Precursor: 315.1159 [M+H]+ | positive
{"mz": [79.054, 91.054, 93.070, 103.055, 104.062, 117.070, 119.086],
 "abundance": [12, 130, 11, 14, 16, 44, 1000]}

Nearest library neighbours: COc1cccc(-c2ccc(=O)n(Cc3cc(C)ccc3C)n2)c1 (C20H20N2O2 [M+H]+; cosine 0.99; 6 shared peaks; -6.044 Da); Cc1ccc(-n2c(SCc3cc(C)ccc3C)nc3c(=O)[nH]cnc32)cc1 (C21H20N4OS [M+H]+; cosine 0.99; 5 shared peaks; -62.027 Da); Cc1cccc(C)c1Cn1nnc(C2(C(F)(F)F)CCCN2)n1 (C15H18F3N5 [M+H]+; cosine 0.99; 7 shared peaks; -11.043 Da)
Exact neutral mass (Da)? 314.1089
Which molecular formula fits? C17H18N2O2S
Precursor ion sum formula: C17H19N2O2S+
What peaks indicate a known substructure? 91.054 = benzyl/tropylium
Structure, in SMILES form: c1(CSC2=NCCN2C(=O)c2ccco2)cc(C)ccc1C
Instrument: Orbitrap ID-X
Collision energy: NCE 60
